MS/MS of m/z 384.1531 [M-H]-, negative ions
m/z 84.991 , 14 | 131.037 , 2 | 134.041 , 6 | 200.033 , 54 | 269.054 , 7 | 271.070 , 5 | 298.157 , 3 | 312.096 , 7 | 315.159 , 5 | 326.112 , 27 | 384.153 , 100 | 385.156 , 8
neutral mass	385.1613
candidate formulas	C18H22F3N3O3 (-2.5 ppm), C14H27NO11 (+5.1 ppm), C14H26F2N3O5P (+6.7 ppm); 87 CHNOPSFCl formulas within 10 ppm
formula	C18H22F3N3O3
fragments	312.096 C14H13F3N3O2-; 200.033 C9H5F3NO-; 84.991 CF3O-
smiles	CCC(O)CN1CCN(C(=O)c2cc3ccc(OC(F)(F)F)cc3[nH]2)CC1
instrument	Bruker timsTOF Pro 2
collision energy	40 eV
ccs	196.5
